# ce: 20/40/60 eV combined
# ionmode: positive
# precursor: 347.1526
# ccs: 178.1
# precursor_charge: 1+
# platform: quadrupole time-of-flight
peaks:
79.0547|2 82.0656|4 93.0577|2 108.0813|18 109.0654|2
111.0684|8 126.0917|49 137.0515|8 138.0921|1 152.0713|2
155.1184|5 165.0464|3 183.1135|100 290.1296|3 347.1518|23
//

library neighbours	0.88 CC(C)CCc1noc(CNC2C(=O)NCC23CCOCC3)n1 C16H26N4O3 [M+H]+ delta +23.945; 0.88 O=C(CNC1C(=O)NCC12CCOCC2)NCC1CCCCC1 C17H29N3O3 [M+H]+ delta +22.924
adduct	[M+H]+
neutral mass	346.1441
formula	C17H19FN4O3
fragments	165.0464 C8H6FN2O+, 155.1184 C8H15N2O+, 137.0515 C7H6FN2+, 126.0917 C7H12NO+, 108.0813 C7H10N+, 82.0656 C5H8N+
smiles	O=C1NCC2(CCOCC2)C1NCc1nc(-c2ccccc2F)no1
